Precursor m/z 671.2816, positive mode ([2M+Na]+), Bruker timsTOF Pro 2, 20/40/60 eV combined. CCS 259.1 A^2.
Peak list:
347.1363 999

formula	C19H20N2O3
precursor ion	C38H40N4NaO6+
fragments	347.1363 C19H20N2NaO3+
